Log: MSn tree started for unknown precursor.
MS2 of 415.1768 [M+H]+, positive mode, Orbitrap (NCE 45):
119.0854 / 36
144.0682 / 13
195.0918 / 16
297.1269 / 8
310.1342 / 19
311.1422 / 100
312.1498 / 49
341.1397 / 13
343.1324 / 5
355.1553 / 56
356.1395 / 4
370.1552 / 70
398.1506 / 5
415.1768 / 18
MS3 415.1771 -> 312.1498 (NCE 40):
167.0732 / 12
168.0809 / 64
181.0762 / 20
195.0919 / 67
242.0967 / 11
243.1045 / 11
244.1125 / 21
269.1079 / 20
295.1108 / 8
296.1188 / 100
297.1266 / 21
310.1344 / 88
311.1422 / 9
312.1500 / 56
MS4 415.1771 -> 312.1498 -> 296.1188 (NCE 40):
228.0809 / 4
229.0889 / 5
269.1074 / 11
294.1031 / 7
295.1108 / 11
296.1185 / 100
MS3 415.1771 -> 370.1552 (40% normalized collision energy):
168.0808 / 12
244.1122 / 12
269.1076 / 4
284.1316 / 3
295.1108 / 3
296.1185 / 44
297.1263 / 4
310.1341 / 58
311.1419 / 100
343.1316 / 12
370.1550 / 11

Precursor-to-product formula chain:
C24H23N4O3+ -(C3H5NO3)-> C21H18N3+ -(CH4)-> C20H14N3+
C24H23N4O3+ -(CH3NO)-> C23H20N3O2+
Formula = C24H22N4O3
Smiles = Cc1cc(C(N)=O)ccc1-n1c(CCC(=O)O)ccc1-c1ccc(-n2ccnc2)cc1
